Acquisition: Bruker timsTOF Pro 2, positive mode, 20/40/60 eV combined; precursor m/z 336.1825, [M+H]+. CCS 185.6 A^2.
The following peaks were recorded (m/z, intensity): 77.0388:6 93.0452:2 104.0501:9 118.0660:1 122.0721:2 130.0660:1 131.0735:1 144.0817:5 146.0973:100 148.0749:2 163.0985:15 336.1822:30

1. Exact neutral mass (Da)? 335.1746
2. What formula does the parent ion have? C19H22N5O+
3. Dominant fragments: 163.0985 C8H11N4+, 146.0973 C10H12N+, 144.0817 C10H10N+, 104.0501 C7H6N+, 77.0388 C6H5+
4. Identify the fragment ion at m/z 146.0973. C10H12N+
5. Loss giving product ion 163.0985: C11H11NO
6. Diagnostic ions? 77.0388 = phenyl
7. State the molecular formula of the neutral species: C19H21N5O
8. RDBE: 12
9. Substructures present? amide; aniline nitrogen; benzene ring; pyridine; pyrrolidine; pyrazole
10. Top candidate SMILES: Cc1nn(C)c2ncc(NC(=O)C3CCCN3c3ccccc3)cc12
11. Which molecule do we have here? N-{1,3-dimethyl-1H-pyrazolo[3,4-b]pyridin-5-yl}-1-phenylpyrrolidine-2-carboxamide
